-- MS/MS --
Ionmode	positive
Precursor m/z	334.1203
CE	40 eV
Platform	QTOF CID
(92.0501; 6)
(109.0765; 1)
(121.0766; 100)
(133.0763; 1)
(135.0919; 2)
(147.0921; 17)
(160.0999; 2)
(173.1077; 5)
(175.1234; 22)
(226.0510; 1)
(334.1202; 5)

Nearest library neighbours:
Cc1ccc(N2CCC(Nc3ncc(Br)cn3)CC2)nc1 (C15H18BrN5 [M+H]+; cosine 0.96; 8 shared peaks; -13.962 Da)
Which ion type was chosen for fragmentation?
[M+H]+
Determine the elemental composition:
C14H18F3N3OS
Top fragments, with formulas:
175.1234 C11H15N2+, 173.1077 C11H13N2+, 147.0921 C9H11N2+
Output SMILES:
Cc1cccc(N2CCC(NC(=O)CSC(F)(F)F)CC2)n1
